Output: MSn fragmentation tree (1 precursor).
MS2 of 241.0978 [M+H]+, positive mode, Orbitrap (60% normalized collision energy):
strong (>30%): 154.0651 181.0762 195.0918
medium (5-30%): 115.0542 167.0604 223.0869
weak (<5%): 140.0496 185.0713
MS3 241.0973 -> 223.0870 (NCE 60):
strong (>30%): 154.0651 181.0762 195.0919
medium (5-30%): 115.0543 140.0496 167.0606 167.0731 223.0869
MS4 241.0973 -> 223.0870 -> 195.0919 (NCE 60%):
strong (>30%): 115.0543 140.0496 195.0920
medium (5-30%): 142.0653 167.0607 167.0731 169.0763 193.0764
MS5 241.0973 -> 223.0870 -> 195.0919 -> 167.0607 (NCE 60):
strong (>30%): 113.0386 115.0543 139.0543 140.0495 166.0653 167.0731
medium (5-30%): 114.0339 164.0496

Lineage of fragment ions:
C14H13N2O2+ -(H2O)-> C14H11N2O+ -(CO)-> C13H11N2+ -(C2H4)-> C11H7N2+
- State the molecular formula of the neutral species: C14H12N2O2
- Predicted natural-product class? Alkaloids / Tryptophan alkaloids / Carboline alkaloids
- Name: 3-(9H-pyrido(3,4-b)indol-1-yl)propanoic acid
- Structure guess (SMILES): O=C(O)CCc1nccc2c1[nH]c1ccccc12
- Which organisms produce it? Picrasma quassioides, Eurycoma longifolia and 4 more
